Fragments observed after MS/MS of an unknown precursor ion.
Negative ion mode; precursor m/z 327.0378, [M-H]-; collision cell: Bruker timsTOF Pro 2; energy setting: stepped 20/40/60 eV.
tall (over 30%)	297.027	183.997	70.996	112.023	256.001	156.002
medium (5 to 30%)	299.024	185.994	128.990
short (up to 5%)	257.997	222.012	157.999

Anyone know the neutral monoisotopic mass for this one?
328.0449
Annotated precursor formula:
C14H13ClFN2O2S-
Fragmentation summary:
297.027 C13H11ClFN2OS-, 183.997 C8H4ClFNO-, 156.002 C7H4ClFN-
m/z 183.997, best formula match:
C8H4ClFNO-
What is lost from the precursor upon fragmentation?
CH2O (formaldehyde) to 297.027
Which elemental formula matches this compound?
C14H14ClFN2O2S
Compute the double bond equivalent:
8
What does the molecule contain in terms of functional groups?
amide, alcohol, benzene ring, thiazole, aryl fluoride, aryl chloride
Which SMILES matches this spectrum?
Cc1nc(C)c(C(=O)NC(CO)c2ccc(Cl)c(F)c2)s1
